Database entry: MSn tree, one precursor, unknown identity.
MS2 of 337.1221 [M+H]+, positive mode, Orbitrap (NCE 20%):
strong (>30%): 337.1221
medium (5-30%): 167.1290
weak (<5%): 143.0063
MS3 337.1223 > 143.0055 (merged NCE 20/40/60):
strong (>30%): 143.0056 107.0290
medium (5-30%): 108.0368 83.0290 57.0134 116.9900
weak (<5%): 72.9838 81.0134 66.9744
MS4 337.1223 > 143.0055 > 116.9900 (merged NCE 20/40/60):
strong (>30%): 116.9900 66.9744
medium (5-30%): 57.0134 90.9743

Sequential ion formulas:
C16H19ClFN4O+ -(C9H14N4O)-> C7H5ClF+ -(C2H2)-> C5H3ClF+
Formula: C16H18ClFN4O
Smiles: Cc1nc(C2CCN(C(=O)Cc3c(F)cccc3Cl)CC2)n[nH]1
Name: 2-(2-CHLORO-6-FLUOROPHENYL)-1-[4-(5-METHYL-4H-1,2,4-TRIAZOL-3-YL)PIPERIDIN-1-YL]ETHAN-1-ONE
